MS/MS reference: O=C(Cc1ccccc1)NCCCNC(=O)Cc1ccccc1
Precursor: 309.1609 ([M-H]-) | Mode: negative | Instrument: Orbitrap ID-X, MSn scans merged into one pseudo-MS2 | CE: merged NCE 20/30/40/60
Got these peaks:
{41.0031   5 = C2HO-; 41.9981   60 = CNO-; 91.0550   100 = C7H7-; 117.0344   40 = C8H5O-; 191.1181   54 = C11H15N2O-; 217.0971   42 = C12H13N2O2-; 309.1600   47 = C19H21N2O2-}
